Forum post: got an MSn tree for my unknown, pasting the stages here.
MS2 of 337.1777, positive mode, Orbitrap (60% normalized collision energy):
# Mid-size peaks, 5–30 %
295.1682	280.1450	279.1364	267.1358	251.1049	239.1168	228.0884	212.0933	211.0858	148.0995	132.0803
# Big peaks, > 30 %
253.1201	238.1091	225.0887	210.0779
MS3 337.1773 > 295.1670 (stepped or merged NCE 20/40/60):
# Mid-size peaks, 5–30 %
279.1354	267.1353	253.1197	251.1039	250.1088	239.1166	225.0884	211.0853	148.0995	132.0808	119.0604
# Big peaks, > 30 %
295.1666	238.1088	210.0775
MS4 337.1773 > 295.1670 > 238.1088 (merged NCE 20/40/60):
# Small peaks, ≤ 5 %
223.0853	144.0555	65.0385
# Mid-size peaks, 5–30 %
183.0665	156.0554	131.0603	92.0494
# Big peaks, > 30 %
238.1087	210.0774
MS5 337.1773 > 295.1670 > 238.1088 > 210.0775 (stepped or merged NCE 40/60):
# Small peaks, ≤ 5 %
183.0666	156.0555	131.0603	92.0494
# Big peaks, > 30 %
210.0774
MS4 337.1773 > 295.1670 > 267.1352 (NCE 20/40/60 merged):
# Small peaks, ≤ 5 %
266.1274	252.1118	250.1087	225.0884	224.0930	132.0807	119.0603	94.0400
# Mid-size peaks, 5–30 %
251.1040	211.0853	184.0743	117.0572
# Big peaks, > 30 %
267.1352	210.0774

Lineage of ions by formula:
C18H21N6O+ -(C2H2O)-> C16H19N6+ -(C3H7N)-> C13H12N5+ -(C2H4)-> C11H8N5+
C18H21N6O+ -(C2H2O)-> C16H19N6+ -(C2H4)-> C14H15N6+
ADDUCT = [M+H]+
FORMULA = C18H20N6O
SMILES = CCn1cnc2c(Nc3ccc(N(C(C)=O)C4CC4)cc3)ncnc21
